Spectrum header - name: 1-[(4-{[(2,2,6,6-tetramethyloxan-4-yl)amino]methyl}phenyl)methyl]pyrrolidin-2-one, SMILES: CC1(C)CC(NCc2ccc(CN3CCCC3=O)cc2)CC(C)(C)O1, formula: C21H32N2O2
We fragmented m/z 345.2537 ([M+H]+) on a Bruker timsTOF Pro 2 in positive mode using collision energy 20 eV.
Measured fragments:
231.150 | 100; 188.108 | 49; 345.254 | 13; 271.181 | 8; 289.192 | 3
